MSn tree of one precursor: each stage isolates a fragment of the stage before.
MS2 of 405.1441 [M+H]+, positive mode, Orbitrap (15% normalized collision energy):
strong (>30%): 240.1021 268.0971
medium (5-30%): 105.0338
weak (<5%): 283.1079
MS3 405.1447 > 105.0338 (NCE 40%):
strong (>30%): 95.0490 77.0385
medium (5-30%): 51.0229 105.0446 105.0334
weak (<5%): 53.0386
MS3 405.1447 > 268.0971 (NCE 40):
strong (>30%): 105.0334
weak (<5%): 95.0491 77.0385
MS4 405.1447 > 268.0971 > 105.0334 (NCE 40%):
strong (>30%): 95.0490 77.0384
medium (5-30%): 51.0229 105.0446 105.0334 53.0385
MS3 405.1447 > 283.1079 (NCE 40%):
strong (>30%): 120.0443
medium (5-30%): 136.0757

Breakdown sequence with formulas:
C23H21N2O5+ -(C16H16N2O4)-> C7H5O+
C23H21N2O5+ -(C7H7NO2)-> C16H14NO3+ -(C9H9NO2)-> C7H5O+
C23H21N2O5+ -(C7H6O2)-> C16H15N2O3+
Formula	C23H20N2O5
Name	bentiromide
Smiles	O=C(O)c1ccc(NC(=O)C(Cc2ccc(O)cc2)NC(=O)c2ccccc2)cc1
